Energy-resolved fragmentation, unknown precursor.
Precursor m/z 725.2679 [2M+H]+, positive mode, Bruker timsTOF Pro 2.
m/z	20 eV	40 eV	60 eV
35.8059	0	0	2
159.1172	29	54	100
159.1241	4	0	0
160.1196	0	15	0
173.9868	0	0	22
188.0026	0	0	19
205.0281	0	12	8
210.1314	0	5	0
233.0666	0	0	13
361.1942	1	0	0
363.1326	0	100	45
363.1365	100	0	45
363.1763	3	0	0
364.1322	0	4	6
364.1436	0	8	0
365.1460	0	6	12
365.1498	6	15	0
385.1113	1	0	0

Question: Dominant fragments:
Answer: 188.0026 C6H6NO4S+, 173.9868 C5H4NO4S+, 159.1172 C12H15+
Question: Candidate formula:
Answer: C18H22N2O4S
Question: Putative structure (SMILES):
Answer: CNS(=O)(=O)c1cc(C(=O)NC2(c3cccc(C)c3)CCCC2)co1
Question: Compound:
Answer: N-[1-(3-methylphenyl)cyclopentyl]-5-(methylsulfamoyl)furan-3-carboxamide
